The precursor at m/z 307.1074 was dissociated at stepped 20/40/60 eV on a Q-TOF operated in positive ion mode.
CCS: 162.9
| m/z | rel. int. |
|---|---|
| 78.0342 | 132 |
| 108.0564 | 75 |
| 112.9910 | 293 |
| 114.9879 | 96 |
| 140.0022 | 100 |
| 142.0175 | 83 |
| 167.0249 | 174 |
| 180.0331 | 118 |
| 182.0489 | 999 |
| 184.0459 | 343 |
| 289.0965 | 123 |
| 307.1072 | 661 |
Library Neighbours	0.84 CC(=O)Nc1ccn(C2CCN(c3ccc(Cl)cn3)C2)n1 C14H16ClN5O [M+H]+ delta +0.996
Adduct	[M+H]+
Formula	C13H15ClN6O
Fragments	182.0489 C8H9ClN3+; 112.9910 C4H2ClN2+; 78.0342 C5H4N+
Groups	amide; pyrrolidine; pyrazole; pyrimidine; aryl chloride
Smiles	CC(=O)Nc1ccn(C2CCN(c3ncc(Cl)cn3)C2)n1
Name	N-{1-[1-(5-chloropyrimidin-2-yl)pyrrolidin-3-yl]-1H-pyrazol-3-yl}acetamide
